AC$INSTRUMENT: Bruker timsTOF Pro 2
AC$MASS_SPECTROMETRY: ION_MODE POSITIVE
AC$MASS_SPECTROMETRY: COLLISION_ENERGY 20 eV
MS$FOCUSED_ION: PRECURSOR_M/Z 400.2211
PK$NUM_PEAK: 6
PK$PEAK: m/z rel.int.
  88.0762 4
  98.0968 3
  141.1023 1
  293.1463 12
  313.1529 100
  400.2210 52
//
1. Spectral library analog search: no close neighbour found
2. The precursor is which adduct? [M+H]+
3. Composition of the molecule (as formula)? C20H28F3N3O2
4. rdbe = 7
5. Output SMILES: CC(NC(=O)N1CCC(C)(N2CCOCC2)CC1)c1ccccc1C(F)(F)F
